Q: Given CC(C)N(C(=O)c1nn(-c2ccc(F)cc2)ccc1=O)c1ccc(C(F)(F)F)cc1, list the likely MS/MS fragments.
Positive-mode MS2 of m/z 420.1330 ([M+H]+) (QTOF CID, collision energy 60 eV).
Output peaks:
95.029   8
107.030   12
114.034   7
122.041   3
134.041   98
141.045   19
145.027   23
160.044   31
161.051   21
173.033   4
189.046   100
197.033   9
CCS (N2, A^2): 185.7
